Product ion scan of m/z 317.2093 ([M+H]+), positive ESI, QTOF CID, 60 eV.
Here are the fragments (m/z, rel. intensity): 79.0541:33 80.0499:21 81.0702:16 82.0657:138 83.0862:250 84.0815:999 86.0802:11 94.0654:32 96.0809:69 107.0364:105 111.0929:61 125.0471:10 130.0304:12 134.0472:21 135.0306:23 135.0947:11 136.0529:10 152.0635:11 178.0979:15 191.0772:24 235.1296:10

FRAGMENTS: 107.0364 C4H3N4+; 96.0809 C6H10N+; 84.0815 C5H10N+; 83.0862 C6H11+; 82.0657 C5H8N+
FORMULA: C16H24N6O
RDBE: 8
GROUPS: amide; tertiary amine; nitrile; piperidine
SMILES: N#Cc1ncn(CC(=O)NC2CCN(C3CCCCC3)CC2)n1
